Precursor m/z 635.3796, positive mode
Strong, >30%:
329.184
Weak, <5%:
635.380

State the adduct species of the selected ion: [2M+Na]+
Formula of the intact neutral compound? C17H26N2O3
Instrument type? Bruker timsTOF Pro 2
CE: 20 eV
CCS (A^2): 244.0
